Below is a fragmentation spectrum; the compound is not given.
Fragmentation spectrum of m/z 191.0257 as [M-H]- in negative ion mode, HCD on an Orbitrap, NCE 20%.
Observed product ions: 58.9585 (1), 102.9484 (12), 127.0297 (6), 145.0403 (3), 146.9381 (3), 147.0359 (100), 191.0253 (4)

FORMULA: C9H5FN2O2
SMILES: c12cc(F)c(C(=O)O)cc1nccn2
